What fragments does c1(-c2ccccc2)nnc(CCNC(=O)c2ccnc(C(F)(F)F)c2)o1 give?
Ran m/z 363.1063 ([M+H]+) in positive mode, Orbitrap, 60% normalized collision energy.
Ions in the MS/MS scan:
+++ 30-100%: 173.071 104.049 145.076 105.033 119.060 130.065
++ 5-30%: 95.049 118.065
